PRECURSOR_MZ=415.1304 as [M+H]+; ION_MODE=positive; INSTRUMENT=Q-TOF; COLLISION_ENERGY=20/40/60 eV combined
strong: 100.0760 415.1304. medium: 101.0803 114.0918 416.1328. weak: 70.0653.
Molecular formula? C19H21F3N2O3S. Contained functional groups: tertiary amine, aniline nitrogen, sulfonamide, benzene ring, morpholine, trifluoromethyl. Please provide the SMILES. O=S(=O)(c1ccc(C(F)(F)F)cc1)N(CCN1CCOCC1)c1ccccc1. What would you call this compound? N-[2-(morpholin-4-yl)ethyl]-N-phenyl-4-(trifluoromethyl)benzene-1-sulfonamide.
